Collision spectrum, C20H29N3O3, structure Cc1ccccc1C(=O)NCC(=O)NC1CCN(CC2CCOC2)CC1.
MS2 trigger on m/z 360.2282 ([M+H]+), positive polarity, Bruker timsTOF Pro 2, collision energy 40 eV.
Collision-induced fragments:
- 119.0498:100.0 "C8H7O+"
- 91.0551:22.6 "C7H7+"
- 98.0970:14.0 "C6H12N+"
- 360.2291:2.5 "C20H30N3O3+"
- 168.1389:2.2 "C10H18NO+"
